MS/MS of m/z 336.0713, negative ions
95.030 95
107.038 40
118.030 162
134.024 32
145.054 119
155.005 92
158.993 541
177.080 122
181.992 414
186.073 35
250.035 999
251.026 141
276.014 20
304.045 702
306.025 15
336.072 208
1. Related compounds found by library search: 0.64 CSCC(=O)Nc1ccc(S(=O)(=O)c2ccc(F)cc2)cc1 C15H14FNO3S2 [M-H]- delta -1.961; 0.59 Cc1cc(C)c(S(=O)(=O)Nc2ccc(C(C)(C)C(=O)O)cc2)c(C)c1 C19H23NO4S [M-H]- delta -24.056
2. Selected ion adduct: [M-H]-
3. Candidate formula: C16H16FNO4S
4. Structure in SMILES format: COC(C)C(=O)Nc1ccc(S(=O)(=O)c2ccc(F)cc2)cc1
5. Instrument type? Bruker timsTOF Pro 2
6. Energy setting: 40 eV
7. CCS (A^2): 180.3
